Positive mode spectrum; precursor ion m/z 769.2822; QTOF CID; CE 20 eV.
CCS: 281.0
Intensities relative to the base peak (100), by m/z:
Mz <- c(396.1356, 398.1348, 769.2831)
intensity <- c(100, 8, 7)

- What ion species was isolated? [2M+Na]+
- Assigned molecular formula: C19H23N3O3S
